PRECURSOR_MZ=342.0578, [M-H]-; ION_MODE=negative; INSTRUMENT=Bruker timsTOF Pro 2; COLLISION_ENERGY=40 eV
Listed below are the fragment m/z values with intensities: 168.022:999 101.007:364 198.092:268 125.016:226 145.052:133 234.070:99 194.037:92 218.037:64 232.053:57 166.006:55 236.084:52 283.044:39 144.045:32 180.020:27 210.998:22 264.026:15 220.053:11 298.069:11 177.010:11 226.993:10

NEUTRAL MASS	343.0645
PRECURSOR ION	C15H17ClNO4S-
FRAGMENTS	234.070 C13H13ClNO-; 232.053 C13H11ClNO-; 218.037 C12H9ClNO-; 198.092 C13H12NO-; 194.037 C10H9ClNO-; 168.022 C8H7ClNO-; 125.016 C7H6Cl-; 101.007 C4H5OS-
FORMULA	C15H18ClNO4S
RDBE	7
NAME	1-(4-chloro-2-methylbenzoyl)-4-methanesulfinylpiperidine-4-carboxylic acid
SMILES	Cc1cc(Cl)ccc1C(=O)N1CCC(C(=O)O)(S(C)=O)CC1
